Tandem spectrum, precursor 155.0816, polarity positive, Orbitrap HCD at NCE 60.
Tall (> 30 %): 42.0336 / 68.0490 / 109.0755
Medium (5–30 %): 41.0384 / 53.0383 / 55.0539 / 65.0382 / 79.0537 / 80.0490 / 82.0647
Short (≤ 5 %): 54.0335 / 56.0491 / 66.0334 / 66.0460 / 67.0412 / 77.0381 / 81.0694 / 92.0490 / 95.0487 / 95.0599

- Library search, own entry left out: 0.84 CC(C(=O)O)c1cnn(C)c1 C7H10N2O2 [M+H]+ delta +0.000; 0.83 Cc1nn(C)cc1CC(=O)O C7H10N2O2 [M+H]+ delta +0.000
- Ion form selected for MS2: [M+H]+
- Neutral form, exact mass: 154.0742
- Which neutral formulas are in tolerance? C7H10N2O2 (+0.6 ppm)
- Which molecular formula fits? C7H10N2O2
- From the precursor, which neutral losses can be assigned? CH2O2 (formic acid (or H2O + CO)) to 109.0755
- Deduced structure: Cc1cc(C)n(CC(=O)O)n1
